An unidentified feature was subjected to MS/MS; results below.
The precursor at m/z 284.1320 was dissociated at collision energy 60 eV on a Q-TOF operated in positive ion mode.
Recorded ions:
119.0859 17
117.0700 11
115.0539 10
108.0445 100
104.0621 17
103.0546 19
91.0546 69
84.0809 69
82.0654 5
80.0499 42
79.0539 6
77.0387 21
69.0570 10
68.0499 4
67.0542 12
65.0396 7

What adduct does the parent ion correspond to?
[M+H]+
What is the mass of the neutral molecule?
283.1242
Which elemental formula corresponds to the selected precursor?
C14H22NO3S+
Peak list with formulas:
84.0809 C5H10N+, 80.0499 C5H6N+, 77.0387 C6H5+
State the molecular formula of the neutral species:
C14H21NO3S
Compute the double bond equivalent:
5
Substructures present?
sulfonamide; benzene ring
SMILES:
Cc1cc(C)c(S(=O)(=O)NCC2CCCO2)c(C)c1
